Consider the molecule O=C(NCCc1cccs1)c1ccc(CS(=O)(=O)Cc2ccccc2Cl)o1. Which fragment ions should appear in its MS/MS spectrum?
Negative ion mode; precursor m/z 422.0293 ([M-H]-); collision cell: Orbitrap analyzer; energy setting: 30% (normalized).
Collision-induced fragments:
> 63.962 | 3 (O2S-)
> 79.957 | 4 (O3S-)
> 110.025 | 4 (C5H4NO2-)
> 125.016 | 100 (C7H6Cl-)
> 187.970 | 10 (C7H5ClO2S-)
> 188.978 | 51 (C7H6ClO2S-)
> 212.072 | 3
> 220.044 | 3 (C11H10NO2S-)
